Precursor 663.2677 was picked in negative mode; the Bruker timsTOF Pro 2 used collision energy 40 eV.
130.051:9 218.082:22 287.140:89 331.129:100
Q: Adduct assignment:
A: [2M-H]-
Q: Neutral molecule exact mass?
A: 332.1372
Q: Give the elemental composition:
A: C17H20N2O5
Q: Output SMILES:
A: O=C1Cc2cc(CCCC(=O)N3CCOCC3C(=O)O)ccc2N1
